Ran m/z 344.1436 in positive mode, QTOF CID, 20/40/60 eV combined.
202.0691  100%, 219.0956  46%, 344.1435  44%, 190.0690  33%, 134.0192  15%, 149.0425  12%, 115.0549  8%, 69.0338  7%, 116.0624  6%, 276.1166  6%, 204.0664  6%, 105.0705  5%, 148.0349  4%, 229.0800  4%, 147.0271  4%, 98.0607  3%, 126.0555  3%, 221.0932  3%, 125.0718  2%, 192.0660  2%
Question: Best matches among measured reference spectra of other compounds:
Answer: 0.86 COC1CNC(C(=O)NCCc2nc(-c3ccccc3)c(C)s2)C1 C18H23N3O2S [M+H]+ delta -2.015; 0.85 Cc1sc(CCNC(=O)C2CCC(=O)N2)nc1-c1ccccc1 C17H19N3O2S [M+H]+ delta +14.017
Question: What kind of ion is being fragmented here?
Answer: [M+H]+
Question: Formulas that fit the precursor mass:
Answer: C15H19F6NO (-2.2 ppm), C18H21N3O2S (+2.6 ppm), C11H18FN9OS (+7.0 ppm); 60 CHNOPSFCl formulas within 10 ppm
Question: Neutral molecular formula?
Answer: C18H21N3O2S
Question: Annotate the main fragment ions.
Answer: 276.1166 C14H18N3OS+; 229.0800 C13H13N2S+; 219.0956 C12H15N2S+; 202.0691 C12H12NS+; 190.0690 C11H12NS+; 98.0607 C5H8NO+; 69.0338 C4H5O+
Question: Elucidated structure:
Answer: C1(C(=O)NCC(=O)NCCc2nc(-c3ccccc3)c(C)s2)CC1
